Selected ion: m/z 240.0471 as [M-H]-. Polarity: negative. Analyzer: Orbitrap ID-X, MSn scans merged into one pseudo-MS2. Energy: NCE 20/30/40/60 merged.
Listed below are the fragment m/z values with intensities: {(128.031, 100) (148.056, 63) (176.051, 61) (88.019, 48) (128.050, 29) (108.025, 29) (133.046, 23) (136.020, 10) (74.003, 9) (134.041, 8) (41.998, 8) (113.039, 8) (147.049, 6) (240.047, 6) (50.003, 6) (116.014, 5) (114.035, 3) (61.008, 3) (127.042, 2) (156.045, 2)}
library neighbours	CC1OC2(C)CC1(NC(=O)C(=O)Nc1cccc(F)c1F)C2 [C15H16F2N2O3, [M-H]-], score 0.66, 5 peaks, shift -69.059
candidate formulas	C5H10F2N5O2P (+1.5 ppm), C14H8FNO2 (+1.9 ppm), C7H16NO4PS (+2.5 ppm), C11H9F2NO3 (-2.8 ppm), C6H15N3O3S2 (-4.6 ppm); 11 CHNOPSFCl formulas within 5 ppm
formula	C11H9F2NO3
precursor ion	C11H8F2NO3-
fragments	176.051 C10H7FNO-; 148.056 C9H7FN-; 128.031 C6H4F2N-; 108.025 C6H3FN-; 88.019 C6H2N-
diagnostic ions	41.998 = cyanate
groups	carboxylic acid, amide, benzene ring, aryl fluoride
smiles	O=C(O)C1(C(=O)Nc2c(F)cccc2F)CC1
